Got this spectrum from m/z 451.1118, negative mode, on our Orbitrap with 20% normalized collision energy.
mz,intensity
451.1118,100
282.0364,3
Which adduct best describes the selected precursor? [M-H]-
Formula: C19H24N4O5S2
Substructures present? amide; lactam; methoxy; sulfonamide; benzene ring; pyrrolidine; thiazole
In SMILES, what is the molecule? COCCN1CC(C(=O)Nc2nc3ccc(S(=O)(=O)N4CCCC4)cc3s2)CC1=O
